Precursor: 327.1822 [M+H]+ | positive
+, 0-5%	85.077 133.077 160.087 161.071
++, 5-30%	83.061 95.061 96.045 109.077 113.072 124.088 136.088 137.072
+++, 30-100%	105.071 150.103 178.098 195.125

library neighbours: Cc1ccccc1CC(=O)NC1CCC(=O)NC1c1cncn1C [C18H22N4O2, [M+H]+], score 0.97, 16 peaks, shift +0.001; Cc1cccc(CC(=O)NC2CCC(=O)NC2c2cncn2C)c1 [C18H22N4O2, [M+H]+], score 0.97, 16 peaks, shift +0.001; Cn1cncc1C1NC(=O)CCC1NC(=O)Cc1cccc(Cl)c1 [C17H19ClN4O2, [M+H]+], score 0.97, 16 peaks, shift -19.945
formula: C18H22N4O2
smiles: Cc1ccc(CC(=O)NC2CCC(=O)NC2c2cncn2C)cc1
name: N-[(2R,3R)-2-(1-methyl-1H-imidazol-5-yl)-6-oxopiperidin-3-yl]-2-(4-methylphenyl)acetamide
instrument: Bruker timsTOF Pro 2
collision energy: 40 eV
ccs: 176.2
